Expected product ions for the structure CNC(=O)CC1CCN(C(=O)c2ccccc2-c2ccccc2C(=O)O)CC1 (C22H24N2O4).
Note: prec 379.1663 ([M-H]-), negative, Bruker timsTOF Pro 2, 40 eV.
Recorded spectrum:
data = [
    (72.0456,3,"C3H6NO-"),
    (126.0917,8,"C7H12NO-"),
    (153.0702,13,"C12H9-"),
    (153.1030,3,"C8H13N2O-"),
    (155.1192,100,"C8H15N2O-"),
    (179.0502,7,"C13H7O-"),
    (180.0570,5,"C13H8O-"),
    (181.0647,6,"C13H9O-"),
    (196.0762,8,"C13H10NO-")
]
Collision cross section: 186.5
